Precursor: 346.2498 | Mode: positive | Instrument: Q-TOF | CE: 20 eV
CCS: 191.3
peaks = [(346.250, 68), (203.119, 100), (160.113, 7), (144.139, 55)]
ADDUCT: [M+H]+
NEUTRAL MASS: 345.2416
FORMULA: C20H31N3O2
FRAGMENTS: 203.119 C12H15N2O+, 160.113 C11H14N+, 144.139 C8H18NO+
SMILES: CC(C)COC1CCN(C(=O)NC2CCN(c3ccccc3)CC2)C1
